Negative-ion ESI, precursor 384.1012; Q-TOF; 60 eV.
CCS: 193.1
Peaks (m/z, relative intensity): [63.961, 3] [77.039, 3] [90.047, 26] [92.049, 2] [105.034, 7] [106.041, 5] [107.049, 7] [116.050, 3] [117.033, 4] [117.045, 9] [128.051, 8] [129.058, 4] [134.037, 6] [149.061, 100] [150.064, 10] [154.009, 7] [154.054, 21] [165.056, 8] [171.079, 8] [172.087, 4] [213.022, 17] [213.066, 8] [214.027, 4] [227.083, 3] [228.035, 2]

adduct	[M-H]-
formula	C19H19N3O4S
smiles	COC(=O)Cc1ccc(S(=O)(=O)Nc2cc(C)nn2-c2ccccc2)cc1
